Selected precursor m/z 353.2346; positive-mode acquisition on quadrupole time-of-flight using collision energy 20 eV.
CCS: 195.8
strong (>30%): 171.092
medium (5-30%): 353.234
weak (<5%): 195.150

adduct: [M+H]+
formula: C21H28N4O
smiles: Cc1nn(-c2ccccc2)cc1CN1CCCC(C(=O)NCC2CC2)C1
name: N-(cyclopropylmethyl)-1-[(3-methyl-1-phenyl-1H-pyrazol-4-yl)methyl]piperidine-3-carboxamide
